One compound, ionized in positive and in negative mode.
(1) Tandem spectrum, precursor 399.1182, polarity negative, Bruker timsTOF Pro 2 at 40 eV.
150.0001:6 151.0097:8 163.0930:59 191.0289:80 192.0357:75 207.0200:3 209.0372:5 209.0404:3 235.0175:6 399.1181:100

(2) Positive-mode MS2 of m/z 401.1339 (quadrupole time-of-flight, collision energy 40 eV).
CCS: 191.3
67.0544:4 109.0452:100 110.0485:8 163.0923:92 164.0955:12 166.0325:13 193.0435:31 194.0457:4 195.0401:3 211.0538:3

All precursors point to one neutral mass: 400.1255 from 399.1182 as [M-H]-, 400.1266 from 401.1339 as [M+H]+.
Formula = C21H21FN2O3S
Fragments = from the [M+H]+ precursor, 193.0435 C9H9N2OS+, 163.0923 C11H12F+, 109.0452 C7H6F+, 67.0544 C5H7+
Smiles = [nH]1c(COC(=O)C2(c3ccccc3F)CCCC2)nc2sc(C)c(C)c2c1=O
